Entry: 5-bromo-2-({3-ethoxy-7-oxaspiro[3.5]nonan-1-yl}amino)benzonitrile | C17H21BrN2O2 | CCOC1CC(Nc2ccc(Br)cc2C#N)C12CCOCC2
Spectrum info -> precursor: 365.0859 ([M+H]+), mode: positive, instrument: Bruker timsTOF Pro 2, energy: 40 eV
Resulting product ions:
m/z	intensité	attribution
67.0555	20	C5H7+
77.0394	60	C6H5+
79.0551	61	C6H7+
81.0709	22	C6H9+
91.0548	74	C7H7+
93.0705	100	C7H9+
95.0862	66	C7H11+
97.0654	20	C6H9O+
105.0708	28	C8H9+
123.0812	67	C8H11O+
181.9610	12	C7H5BrN+
206.9564	14	C8H4BrN2+
208.9716	66	C8H6BrN2+
232.9711	14	C10H6BrN2+
258.9887	12	C12H8BrN2+
259.9946	17	C12H9BrN2+
273.0034	32	C13H10BrN2+
274.0099	26	C13H11BrN2+
286.0099	12	C14H11BrN2+
287.0192	14	C14H12BrN2+
Collision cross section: 177.8
